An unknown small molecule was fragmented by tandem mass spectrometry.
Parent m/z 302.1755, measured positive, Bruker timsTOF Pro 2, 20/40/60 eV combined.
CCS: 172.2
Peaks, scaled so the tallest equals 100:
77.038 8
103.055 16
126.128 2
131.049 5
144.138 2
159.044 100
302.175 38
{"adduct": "[M+H]+", "formula": "C18H23NO3", "groups": "amide, alcohol, benzene ring, pyrrolidine, furan", "name": "[1-(2-methyl-1-benzofuran-3-carbonyl)-3-propylpyrrolidin-3-yl]methanol", "smiles": "CCCC1(CO)CCN(C(=O)c2c(C)oc3ccccc23)C1"}
